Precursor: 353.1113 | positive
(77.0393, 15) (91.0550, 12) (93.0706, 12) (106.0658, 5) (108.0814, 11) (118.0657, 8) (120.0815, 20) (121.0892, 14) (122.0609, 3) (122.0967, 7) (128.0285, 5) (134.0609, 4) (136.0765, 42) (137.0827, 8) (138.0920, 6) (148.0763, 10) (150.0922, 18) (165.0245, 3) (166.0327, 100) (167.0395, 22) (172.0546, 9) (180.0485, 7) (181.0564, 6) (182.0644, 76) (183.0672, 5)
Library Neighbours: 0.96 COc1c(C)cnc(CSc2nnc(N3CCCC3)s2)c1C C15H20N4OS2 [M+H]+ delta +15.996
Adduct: [M+H]+
Neutral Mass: 352.1028
Formula: C15H20N4O2S2
Rdbe: 8
Smiles: COc1c(C)cnc(CSc2nnc(N3CCOCC3)s2)c1C
Instrument: Bruker timsTOF Pro 2
Collision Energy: 60 eV
Ccs: 183.0
